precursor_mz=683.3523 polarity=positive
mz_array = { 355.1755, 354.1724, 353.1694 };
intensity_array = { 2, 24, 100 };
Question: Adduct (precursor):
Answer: [2M+Na]+
Question: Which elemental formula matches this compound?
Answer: C16H22N6O2
Question: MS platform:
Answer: Bruker timsTOF Pro 2
Question: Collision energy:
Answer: 60 eV
Question: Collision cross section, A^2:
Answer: 262.1
